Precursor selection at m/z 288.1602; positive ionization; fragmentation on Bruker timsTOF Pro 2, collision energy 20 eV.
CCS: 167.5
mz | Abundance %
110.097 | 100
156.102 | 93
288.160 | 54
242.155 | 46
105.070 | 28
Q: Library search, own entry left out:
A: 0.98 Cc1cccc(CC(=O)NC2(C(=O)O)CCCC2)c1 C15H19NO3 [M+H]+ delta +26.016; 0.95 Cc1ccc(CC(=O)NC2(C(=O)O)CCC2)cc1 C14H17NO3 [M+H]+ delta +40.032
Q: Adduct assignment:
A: [M+H]+
Q: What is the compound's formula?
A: C17H21NO3
Q: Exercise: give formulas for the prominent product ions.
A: 242.155 C16H20NO+; 156.102 C8H14NO2+; 110.097 C7H12N+
Q: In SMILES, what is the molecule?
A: Cc1ccccc1CC(=O)N1CC2(CCCC2)C1C(=O)O
